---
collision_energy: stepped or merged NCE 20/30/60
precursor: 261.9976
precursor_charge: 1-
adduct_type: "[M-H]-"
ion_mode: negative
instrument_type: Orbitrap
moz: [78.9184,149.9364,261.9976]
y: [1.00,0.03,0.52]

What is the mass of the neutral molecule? 263.0058. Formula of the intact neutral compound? C11H10BrN3. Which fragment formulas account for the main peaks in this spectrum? 78.9184 Br-. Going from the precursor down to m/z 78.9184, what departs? C11H9N3. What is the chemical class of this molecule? Diazanaphthalenes / Benzodiazines. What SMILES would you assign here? C=CCNc1ncnc2ccc(Br)cc12. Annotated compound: SMER28.
